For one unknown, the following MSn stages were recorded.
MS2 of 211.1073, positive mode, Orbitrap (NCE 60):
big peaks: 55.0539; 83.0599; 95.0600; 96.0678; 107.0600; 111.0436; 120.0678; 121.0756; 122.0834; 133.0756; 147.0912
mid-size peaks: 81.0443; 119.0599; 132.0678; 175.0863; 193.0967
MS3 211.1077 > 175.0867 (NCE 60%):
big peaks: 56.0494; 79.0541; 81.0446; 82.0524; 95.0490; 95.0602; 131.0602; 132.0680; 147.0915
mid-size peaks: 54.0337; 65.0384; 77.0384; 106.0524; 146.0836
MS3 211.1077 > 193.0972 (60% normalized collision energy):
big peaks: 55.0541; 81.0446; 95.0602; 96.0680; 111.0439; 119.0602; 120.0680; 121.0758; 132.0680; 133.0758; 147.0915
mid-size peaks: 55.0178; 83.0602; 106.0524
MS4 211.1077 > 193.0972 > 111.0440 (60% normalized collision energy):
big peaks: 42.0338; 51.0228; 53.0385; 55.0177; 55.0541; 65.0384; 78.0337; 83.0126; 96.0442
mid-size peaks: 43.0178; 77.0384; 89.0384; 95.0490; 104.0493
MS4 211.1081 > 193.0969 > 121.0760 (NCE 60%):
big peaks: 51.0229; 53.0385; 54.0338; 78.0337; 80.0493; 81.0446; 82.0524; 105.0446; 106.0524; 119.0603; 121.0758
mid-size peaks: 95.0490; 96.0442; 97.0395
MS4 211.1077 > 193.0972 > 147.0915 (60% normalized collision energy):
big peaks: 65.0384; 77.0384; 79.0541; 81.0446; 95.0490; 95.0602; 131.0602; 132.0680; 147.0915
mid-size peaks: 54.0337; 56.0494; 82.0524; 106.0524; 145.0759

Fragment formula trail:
C10H15N2O3+ -(H4O2)-> C10H11N2O+
C10H15N2O3+ -(H2O)-> C10H13N2O2+ -(C4H6N2)-> C6H7O2+
C10H15N2O3+ -(H2O)-> C10H13N2O2+ -(C3H4O2)-> C7H9N2+
C10H15N2O3+ -(H2O)-> C10H13N2O2+ -(CH2O2)-> C9H11N2+
ADDUCT: [M+H]+
FORMULA: C10H14N2O3
SMILES: Cn1ccnc1C1OCCCC1C(=O)O
